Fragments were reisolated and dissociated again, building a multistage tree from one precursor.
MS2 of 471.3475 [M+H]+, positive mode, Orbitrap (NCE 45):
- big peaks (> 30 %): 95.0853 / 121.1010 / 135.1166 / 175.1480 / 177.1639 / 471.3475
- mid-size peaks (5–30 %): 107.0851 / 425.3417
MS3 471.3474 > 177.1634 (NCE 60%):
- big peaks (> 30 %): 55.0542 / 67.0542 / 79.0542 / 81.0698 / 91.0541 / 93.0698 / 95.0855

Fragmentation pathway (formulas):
C30H47O4+ -(C17H26O4)-> C13H21+
- Molecular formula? C30H46O4
- Class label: Triterpenoids
- From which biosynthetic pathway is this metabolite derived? Terpenoids > Triterpenoids
- Annotation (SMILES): CC1(C(=O)O)CCC2(C)CCC3(C)C(=CC(=O)C4C5(C)CCC(O)C(C)(C)C5CCC43C)C2C1
- Identify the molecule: 18alpha-Glycyrrhetic acid
- Family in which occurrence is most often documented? Fabaceae
